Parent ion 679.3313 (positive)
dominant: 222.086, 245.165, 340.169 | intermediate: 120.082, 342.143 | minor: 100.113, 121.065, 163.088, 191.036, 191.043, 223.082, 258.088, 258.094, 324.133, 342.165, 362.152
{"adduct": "[2M+H]+", "neutral_mass": "339.1617", "formula": "C16H25N3O3S", "smiles": "CNS(=O)(=O)Cc1ccc(CNC(=O)NC2CCCCC2)cc1", "instrument": "Bruker timsTOF Pro 2", "collision_energy": "40 eV", "ccs": "249.2"}
